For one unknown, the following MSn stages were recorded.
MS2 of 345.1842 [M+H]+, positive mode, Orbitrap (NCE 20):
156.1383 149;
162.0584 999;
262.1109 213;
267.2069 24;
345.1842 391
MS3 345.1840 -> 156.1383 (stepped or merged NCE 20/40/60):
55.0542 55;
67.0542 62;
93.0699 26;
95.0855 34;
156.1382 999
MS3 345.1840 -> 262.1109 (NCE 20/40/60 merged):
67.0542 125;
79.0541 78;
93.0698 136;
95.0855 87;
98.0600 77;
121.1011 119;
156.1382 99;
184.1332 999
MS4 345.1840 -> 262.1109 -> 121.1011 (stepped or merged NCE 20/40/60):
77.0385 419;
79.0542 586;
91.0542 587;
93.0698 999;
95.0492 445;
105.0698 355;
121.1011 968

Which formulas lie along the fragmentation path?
C16H29N2O4S+ -(C7H11NO3S)-> C9H18NO+
Give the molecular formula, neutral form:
C16H28N2O4S
Compound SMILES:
O=C(C1CCCCN1S(C)(=O)=O)N1CCC(C2CCOCC2)C1
